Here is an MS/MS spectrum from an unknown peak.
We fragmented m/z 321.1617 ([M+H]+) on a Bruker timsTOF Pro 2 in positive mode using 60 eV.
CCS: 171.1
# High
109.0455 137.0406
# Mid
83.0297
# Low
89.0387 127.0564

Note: [M+H]+ assumed; M = 321.1617 - 1.0073 = 320.1544 Da.
Accurate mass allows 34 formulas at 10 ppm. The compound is C17H21FN2O3 (+2.5 ppm, 8 rings plus double bonds).
How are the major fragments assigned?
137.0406 C8H6FO+, loss of C9H16N2O2
109.0455 C7H6F+, loss of C10H16N2O3; fluorobenzyl
Structural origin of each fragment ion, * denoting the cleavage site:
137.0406 *C(=O)c1ccc(F)c(C)c1
109.0455 *c1ccc(F)c(C)c1
Identification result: 1-[6-(4-fluoro-3-methylbenzoyl)-octahydro-2H-pyrido[4,3-b][1,4]oxazin-4-yl]ethan-1-one (C17H21FN2O3) with SMILES CC(=O)N1CCOC2CCN(C(=O)c3ccc(F)c(C)c3)CC21.
